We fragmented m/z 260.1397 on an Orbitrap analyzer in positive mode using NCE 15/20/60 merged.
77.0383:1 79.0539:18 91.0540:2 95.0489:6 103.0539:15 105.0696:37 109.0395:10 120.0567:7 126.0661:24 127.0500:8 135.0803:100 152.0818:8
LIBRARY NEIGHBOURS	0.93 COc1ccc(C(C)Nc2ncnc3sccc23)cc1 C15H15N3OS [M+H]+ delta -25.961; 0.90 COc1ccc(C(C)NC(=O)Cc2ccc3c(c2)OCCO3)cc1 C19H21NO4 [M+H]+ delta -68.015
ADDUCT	[M+H]+
NEUTRAL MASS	259.1321
FORMULA	C14H17N3O2
FRAGMENTS	135.0803 C9H11O+; 126.0661 C5H8N3O+; 105.0696 C8H9+; 103.0539 C8H7+; 79.0539 C6H7+
GROUPS	amide; methoxy; benzene ring; pyrazole
SMILES	COc1ccc(C(C)NC(=O)c2ccn(C)n2)cc1
